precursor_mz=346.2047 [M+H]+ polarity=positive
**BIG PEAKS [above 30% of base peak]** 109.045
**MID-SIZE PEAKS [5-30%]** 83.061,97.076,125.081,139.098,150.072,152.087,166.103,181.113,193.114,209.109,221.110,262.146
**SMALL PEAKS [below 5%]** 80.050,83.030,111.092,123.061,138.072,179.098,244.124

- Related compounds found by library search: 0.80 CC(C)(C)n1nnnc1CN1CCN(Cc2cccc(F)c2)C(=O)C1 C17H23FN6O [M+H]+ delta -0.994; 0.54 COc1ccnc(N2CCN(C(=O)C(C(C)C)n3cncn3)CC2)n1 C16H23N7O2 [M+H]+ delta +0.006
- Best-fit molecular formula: C18H24FN5O
- Main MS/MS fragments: 209.109 C11H14FN2O+, 193.114 C11H14FN2+, 152.087 C9H11FN+, 125.081 C5H9N4+, 109.045 C7H6F+
- Known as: 4-[(1-tert-butyl-1H-1,2,3-triazol-4-yl)methyl]-1-[(3-fluorophenyl)methyl]piperazin-2-one
- Candidate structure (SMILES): C1C(=O)N(Cc2cccc(F)c2)CCN1Cc1cn(C(C)(C)C)nn1
- Which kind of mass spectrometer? Bruker timsTOF Pro 2
- Which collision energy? 40 eV
- CCS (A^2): 184.4
